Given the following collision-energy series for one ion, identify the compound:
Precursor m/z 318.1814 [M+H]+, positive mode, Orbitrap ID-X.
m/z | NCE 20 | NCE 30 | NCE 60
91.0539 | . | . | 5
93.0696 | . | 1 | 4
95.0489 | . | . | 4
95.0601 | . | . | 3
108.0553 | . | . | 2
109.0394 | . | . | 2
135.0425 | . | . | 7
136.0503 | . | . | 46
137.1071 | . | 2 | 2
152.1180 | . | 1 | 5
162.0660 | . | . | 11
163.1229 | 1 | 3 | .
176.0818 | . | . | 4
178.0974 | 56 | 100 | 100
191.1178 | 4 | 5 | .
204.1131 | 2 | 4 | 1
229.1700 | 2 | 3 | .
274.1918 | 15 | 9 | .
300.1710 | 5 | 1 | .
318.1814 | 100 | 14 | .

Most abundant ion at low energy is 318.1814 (C17H24N3O3+); at high energy it is 178.0974 (C9H12N3O+).
fragments	274.1918 C16H24N3O+; 178.0974 C9H12N3O+; 162.0660 C8H8N3O+; 136.0503 C6H6N3O+
formula	C17H23N3O3
smiles	C(c1ncc(NC(=O)C2(C(=O)O)CC3(CCC3)C2)cn1)C(C)C
